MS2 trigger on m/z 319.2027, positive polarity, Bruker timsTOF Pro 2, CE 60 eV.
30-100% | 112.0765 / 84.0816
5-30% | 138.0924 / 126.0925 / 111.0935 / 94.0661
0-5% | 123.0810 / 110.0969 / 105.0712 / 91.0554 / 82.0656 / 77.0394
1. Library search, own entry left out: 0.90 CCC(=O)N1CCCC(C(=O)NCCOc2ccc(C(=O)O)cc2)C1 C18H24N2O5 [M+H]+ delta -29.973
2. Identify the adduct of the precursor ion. [M+H]+
3. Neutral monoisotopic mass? 318.1943
4. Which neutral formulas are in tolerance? C18H26N2O3 (+3.4 ppm), C16H28F2N2S (+4.1 ppm), C18H26F4 (-5.2 ppm); 18 CHNOPSFCl formulas within 10 ppm
5. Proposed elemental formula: C18H26N2O3
6. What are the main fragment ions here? 138.0924 C8H12NO+; 112.0765 C6H10NO+; 84.0816 C5H10N+
7. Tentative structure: CC(=O)N1CCCC(C(=O)NCCOc2cc(C)cc(C)c2)C1
